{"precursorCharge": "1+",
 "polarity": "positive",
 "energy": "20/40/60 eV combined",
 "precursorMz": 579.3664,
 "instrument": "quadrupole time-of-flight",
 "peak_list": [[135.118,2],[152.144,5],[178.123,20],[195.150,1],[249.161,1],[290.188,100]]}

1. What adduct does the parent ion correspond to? [2M+H]+
2. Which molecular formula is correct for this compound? C16H23N3O2
3. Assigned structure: Cc1cc(CNC(=O)N2CC3C4CCC(CC4)C3C2)on1
